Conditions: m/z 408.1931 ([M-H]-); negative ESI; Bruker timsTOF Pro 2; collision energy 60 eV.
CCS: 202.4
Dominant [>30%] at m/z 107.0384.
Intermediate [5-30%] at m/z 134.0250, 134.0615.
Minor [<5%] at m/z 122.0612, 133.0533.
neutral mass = 409.2002
formula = C23H27N3O4
precursor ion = C23H26N3O4-
fragments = 134.0615 C8H8NO-, 134.0250 C7H4NO2-, 107.0384 C6H5NO-
smiles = COc1ccccc1NC(=O)CN1CCCCC1C(=O)Nc1ccc2c(c1)CCO2
